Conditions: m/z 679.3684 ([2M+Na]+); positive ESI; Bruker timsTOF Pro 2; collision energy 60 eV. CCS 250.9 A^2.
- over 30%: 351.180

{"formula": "C18H24N4O2", "precursor_ion": "C36H48N8NaO4+"}
